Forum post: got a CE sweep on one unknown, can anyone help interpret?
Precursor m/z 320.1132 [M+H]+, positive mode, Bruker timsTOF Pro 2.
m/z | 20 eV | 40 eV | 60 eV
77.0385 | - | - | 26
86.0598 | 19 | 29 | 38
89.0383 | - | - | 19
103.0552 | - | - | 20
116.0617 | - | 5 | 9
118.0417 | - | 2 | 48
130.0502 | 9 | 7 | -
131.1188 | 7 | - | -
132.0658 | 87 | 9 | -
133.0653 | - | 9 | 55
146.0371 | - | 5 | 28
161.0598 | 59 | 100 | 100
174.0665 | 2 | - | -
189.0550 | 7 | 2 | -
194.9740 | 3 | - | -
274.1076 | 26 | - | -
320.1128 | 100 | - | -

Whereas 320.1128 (C16H18NO6+) is the most intense fragment under gentle conditions, 161.0598 (C10H9O2+) prevails under harsh ones.
FRAGMENTS	274.1076 C15H16NO4+, 161.0598 C10H9O2+, 146.0371 C9H6O2+, 133.0653 C9H9O+, 132.0658 C5H10NO3+, 118.0417 C8H6O+, 103.0552 C8H7+, 89.0383 C7H5+
FORMULA	C16H17NO6
SMILES	COc1ccc2c(CC(=O)N3CCOC(C(=O)O)C3)coc2c1
